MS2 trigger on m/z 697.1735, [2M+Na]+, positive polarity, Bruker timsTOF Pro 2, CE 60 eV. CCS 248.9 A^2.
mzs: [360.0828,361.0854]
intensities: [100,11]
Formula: C15H19N3O2S2
Smiles: Cc1csc2nc(CSCC(=O)NC3CCCC3)cc(=O)n12
